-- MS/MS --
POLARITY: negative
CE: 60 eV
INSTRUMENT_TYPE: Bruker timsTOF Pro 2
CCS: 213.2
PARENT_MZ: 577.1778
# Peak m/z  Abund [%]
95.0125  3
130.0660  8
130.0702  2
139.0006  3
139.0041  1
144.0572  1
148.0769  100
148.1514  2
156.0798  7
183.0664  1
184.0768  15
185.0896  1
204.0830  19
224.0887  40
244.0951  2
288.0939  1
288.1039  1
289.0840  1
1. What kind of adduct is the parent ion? [2M-H]-
2. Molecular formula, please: C13H14F3NO3
3. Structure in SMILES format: c1(C)ccc(C)cc1C(=O)NC(CC(=O)O)C(F)(F)F
